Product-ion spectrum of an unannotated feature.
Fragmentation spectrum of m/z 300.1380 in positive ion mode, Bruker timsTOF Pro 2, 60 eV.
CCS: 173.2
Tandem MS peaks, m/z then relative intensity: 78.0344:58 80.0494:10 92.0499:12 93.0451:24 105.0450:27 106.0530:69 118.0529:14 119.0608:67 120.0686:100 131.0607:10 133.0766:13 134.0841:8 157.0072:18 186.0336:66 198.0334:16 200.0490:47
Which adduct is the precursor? [M+H]+
What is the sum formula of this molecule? C13H21N3O3S
Structure, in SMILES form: CC(C)C1CN(c2ccc(S(N)(=O)=O)cn2)CCCO1
